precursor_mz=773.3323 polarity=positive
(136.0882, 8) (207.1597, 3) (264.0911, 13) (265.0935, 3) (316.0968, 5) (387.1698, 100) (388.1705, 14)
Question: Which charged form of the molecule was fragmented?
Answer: [2M+H]+
Question: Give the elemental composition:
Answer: C19H23ClN6O
Question: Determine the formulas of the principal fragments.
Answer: 387.1698 C19H24ClN6O+; 316.0968 C15H15ClN5O+
Question: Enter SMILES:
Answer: C(C)CN(Cc1nnc(-c2ccccc2Cl)o1)Cc1nnc(C2CC2)n1C
Question: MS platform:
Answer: Bruker timsTOF Pro 2
Question: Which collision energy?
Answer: 40 eV
Question: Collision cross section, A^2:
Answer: 267.4
